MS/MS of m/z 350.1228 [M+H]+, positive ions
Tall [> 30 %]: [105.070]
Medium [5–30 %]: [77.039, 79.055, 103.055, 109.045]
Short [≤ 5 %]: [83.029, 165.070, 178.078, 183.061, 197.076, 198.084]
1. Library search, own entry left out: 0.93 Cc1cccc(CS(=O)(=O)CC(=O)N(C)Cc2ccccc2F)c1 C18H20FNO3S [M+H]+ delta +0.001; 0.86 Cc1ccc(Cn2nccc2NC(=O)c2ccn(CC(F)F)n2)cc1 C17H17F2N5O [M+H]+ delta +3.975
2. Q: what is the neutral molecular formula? C18H20FNO3S
3. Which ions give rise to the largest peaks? 109.045 C7H6F+, 105.070 C8H9+, 103.055 C8H7+, 79.055 C6H7+, 77.039 C6H5+
4. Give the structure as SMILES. Cc1ccccc1CS(=O)(=O)CC(=O)N(C)Cc1ccccc1F
5. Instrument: Bruker timsTOF Pro 2
6. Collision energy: 60 eV
7. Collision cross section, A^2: 173.6
